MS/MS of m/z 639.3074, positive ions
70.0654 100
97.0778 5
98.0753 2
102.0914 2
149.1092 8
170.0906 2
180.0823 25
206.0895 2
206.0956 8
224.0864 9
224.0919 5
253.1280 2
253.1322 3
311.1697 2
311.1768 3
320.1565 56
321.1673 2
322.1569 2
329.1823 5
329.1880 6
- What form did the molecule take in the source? [2M+H]+
- Neutral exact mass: 319.1496
- Elemental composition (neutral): C17H19F2N3O
- Fragmentation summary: 320.1565 C17H20F2N3O+; 180.0823 C10H11FNO+; 97.0778 C5H9N2+; 70.0654 C4H8N+
- Indicative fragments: 70.0654 = pyrrolinium (proline/pyrrolidine immonium)
- RDBE: 9
- Write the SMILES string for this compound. Cc1n[nH]c(C)c1C1CCCN1C(=O)Cc1ccc(F)c(F)c1
- Instrument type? Bruker timsTOF Pro 2
- CE: 60 eV
- Collision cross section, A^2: 233.9
